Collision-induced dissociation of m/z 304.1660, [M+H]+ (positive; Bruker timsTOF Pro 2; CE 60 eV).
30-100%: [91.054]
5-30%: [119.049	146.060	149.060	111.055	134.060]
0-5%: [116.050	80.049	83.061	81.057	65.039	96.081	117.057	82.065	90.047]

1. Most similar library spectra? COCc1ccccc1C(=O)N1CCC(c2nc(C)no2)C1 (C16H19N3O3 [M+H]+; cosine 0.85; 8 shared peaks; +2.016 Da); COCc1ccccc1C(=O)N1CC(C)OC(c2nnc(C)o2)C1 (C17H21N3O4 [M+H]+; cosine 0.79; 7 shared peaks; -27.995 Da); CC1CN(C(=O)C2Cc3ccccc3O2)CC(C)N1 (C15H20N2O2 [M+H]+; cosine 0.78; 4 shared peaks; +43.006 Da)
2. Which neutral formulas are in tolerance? C16H21N3O3 (+1.4 ppm), C14H23F2N3S (+2.1 ppm), C14H26NO4P (-4.0 ppm), C14H20F3N3O (+9.5 ppm); 20 CHNOPSFCl formulas within 10 ppm
3. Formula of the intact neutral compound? C16H21N3O3
4. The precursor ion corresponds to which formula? C16H22N3O3+
5. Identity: (3aR,7aS)-5-[2-(methoxymethyl)benzoyl]-1-methyl-octahydro-1H-imidazo[4,5-c]pyridin-2-one
6. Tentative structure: COCc1ccccc1C(=O)N1CCC2C(C1)NC(=O)N2C
